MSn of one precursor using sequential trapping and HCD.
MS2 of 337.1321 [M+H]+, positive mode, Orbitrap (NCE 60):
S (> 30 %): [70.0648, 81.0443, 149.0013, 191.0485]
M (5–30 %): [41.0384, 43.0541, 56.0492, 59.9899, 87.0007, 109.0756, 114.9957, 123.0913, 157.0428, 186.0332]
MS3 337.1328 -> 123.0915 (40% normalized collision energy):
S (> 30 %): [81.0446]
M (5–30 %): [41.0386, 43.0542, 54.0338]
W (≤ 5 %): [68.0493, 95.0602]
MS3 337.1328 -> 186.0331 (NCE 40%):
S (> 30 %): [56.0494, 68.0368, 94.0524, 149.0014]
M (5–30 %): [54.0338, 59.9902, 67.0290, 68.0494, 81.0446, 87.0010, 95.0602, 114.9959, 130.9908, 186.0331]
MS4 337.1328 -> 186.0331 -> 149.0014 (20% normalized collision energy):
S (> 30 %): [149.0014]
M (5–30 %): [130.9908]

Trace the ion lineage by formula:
C15H21N4O3S+ -(C8H10N2O3S)-> C7H11N2+
C15H21N4O3S+ -(C9H13NO)-> C6H8N3O2S+
Elemental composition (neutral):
C15H20N4O3S
Propose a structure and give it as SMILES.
Cc1cc(OC2CN(S(=O)(=O)c3cn(C(C)C)cn3)C2)ccn1
